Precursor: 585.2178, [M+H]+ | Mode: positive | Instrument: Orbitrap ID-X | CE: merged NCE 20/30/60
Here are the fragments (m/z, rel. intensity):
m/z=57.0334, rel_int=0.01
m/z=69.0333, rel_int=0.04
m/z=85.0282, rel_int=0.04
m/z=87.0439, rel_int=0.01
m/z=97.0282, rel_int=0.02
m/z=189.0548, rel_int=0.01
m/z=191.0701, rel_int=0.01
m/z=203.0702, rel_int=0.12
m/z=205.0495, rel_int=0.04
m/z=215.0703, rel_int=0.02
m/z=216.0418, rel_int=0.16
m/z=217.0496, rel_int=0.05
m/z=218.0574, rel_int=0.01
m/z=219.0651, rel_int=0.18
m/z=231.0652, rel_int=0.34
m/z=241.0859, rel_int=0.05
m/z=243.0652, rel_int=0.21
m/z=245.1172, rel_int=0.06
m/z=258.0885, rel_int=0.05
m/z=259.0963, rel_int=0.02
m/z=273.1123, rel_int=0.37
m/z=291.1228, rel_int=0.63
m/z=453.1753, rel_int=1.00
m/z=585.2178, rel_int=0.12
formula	C27H36O14
smiles	OC1C(O)C(COC2OCC(O)(CO)C2O)OC(OC(C)(C)C2Cc3c(cc4oc(C)cc(=O)c4c3OC)O2)C1O
